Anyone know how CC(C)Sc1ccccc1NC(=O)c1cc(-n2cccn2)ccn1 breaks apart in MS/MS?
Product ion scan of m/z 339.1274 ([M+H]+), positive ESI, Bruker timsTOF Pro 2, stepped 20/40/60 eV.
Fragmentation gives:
TALL (over 30%): 144.057 [C8H6N3+] / 279.071 [C15H11N4S+] / 339.128 [C18H19N4OS+] | MEDIUM (5 to 30%): 76.019 [C5H2N+] / 172.052 [C9H6N3O+] / 212.041 [C12H8N2S+] / 252.061 / 297.082 [C15H13N4OS+]
